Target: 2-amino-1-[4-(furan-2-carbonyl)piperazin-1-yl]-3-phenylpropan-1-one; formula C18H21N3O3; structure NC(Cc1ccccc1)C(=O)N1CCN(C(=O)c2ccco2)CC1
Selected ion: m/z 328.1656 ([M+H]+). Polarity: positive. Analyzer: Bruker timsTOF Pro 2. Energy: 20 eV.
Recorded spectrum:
mz_array: [120.081, 131.050, 138.055, 181.098, 311.141, 328.166]
intensity_array: [78, 3, 3, 100, 2, 66]
Ion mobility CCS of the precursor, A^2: 174.5
